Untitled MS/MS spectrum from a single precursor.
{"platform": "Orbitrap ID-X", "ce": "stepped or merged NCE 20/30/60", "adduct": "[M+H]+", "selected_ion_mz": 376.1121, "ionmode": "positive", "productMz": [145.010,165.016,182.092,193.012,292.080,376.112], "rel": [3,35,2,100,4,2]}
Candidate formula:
C18H18FN3O3S
What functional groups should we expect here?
amide, methoxy, benzene ring, pyrrolidine, thiophene, aryl fluoride
Which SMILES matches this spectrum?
COC1CC(c2nnc(C)o2)N(C(=O)c2sc3ccc(F)cc3c2C)C1
